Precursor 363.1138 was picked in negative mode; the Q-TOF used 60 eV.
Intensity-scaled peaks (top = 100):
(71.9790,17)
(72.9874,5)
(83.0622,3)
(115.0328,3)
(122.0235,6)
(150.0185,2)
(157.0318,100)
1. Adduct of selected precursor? [M-H]-
2. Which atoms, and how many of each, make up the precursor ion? C16H19N4O4S-
3. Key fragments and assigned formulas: 122.0235 C6H4NO2-
4. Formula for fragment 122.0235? C6H4NO2-
5. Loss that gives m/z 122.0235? C10H15N3O2S
6. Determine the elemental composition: C16H20N4O4S
7. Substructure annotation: amide; thioether; benzene ring
8. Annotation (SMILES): CCCn1c(O)nnc1SC(C)C(=O)Nc1ccc2c(c1)OCCO2
